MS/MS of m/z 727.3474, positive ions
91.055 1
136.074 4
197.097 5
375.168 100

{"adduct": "[2M+Na]+", "formula": "C21H24N2O3", "precursor_ion": "C42H48N4NaO6+", "smiles": "c1(C(NC(=O)N2CC(O)(C3CC3)C2)c2ccccc2OC)ccccc1", "instrument": "Bruker timsTOF Pro 2", "collision_energy": "60 eV", "ccs": "280.3"}
